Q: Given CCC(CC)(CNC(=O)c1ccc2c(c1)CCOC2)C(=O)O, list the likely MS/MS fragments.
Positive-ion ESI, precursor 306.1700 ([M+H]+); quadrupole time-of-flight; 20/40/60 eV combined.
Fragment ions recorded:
strong (>30%): 161.060
medium (5-30%): 77.039 79.054 103.054 105.070 133.065 260.165 288.160
Collision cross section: 175.8
